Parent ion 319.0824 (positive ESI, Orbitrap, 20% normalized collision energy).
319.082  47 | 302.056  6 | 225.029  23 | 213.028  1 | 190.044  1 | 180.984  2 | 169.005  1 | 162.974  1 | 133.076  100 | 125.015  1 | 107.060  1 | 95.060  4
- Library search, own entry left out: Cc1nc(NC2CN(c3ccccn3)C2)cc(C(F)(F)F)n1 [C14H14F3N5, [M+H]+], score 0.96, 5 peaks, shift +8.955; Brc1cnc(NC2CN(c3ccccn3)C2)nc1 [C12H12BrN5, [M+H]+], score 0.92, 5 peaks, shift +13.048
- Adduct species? [M+H]+
- What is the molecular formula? C15H12F2N4S
- Which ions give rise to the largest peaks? 302.056 C15H10F2N3S+; 225.029 C10H7F2N2S+; 133.076 C8H9N2+
- Proposed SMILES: Fc1cc(F)c2nc(NC3CN(c4ccccn4)C3)sc2c1
